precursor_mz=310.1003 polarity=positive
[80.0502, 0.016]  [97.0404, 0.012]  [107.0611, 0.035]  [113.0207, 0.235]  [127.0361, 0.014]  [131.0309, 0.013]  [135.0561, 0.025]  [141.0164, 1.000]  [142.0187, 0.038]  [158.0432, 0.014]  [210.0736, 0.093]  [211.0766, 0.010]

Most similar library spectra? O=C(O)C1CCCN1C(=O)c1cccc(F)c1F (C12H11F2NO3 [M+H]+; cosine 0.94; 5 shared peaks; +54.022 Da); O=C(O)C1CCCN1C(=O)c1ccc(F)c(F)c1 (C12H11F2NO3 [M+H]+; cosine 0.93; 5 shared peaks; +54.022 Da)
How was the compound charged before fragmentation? [M+H]+
Mass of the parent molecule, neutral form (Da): 309.0925
Formulas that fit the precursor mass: C14H13F2N3O3 (+1.7 ppm), C19H16ClNO (+3.2 ppm), C14H16FN3O2S (-5.5 ppm), C12H10F3N7 (-6.3 ppm), C13H15N3O6 (-9.9 ppm); 49 CHNOPSFCl formulas within 10 ppm
What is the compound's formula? C14H13F2N3O3
Assign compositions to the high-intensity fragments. 210.0736 C11H10F2NO+; 141.0164 C7H3F2O+; 113.0207 C6H3F2+
Can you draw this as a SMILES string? O=C(NC1COCC1Oc1cn[nH]c1)c1ccc(F)c(F)c1
Instrument: Bruker timsTOF Pro 2
Which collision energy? 40 eV
CCS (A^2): 163.9
